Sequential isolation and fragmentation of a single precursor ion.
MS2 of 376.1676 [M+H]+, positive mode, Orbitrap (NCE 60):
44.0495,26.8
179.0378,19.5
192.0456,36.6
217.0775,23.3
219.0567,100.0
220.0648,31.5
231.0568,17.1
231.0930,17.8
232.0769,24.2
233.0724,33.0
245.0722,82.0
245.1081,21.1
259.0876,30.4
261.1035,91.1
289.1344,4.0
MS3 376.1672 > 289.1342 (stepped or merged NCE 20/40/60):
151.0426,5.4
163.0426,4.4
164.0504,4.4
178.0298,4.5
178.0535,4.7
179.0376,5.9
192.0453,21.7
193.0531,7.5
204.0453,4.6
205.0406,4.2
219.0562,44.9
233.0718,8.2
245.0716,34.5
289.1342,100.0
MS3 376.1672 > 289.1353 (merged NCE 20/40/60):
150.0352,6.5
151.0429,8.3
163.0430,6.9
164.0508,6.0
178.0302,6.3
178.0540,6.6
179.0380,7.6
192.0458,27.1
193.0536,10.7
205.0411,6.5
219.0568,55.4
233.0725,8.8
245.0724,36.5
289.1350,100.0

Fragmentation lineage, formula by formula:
C19H23FN3O4+ -(C3H5NO2)-> C16H18FN2O2+
C19H23FN3O4+ -(C3H5NO2)-> C16H18FN2O2+
Formula	C19H22FN3O4
Class	Quinolines and derivatives / Quinoline carboxylic acids
Smiles	COc1c(N2CCNC(C)C2)c(F)cc2c(=O)c(C(=O)O)cn(C3CC3)c12
Name	Gatifloxacin
